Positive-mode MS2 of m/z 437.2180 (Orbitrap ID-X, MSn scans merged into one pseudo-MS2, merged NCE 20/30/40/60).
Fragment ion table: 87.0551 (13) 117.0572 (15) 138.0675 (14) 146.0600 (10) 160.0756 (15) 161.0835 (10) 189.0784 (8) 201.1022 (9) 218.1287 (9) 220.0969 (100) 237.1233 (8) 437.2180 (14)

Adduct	[M+H]+
Formula	C24H28N4O4
Fragments	220.0969 C12H14NO3+; 160.0756 C10H10NO+; 117.0572 C8H7N+
Groups	lactam, methoxy, urea, benzene ring, indole
Smiles	COc1ccc(N2CC(NC(=O)NCCn3c(C)cc4ccccc43)CC2=O)cc1OC
